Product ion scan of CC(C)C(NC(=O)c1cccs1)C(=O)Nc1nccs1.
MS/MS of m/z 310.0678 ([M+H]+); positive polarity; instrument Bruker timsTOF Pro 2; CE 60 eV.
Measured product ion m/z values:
110.990  100 <C5H3OS+>, 101.017  29 <C3H5N2S+>, 82.995  6 <C4H3S+>, 112.986  6
CCS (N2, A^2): 169.3
